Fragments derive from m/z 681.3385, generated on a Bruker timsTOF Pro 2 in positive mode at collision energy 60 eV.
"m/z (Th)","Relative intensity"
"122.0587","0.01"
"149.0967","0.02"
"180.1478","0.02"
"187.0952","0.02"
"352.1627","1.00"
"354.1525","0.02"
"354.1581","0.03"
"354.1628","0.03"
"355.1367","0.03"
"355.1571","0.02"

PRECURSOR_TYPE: [2M+Na]+. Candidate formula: C18H23N3O3. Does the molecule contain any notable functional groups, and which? methoxy, urea, benzene ring, pyridine. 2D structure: CCOc1cccc(C(C)NC(=O)NCc2ccc(OC)nc2)c1. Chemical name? 3-[1-(3-ethoxyphenyl)ethyl]-1-[(6-methoxypyridin-3-yl)methyl]urea.
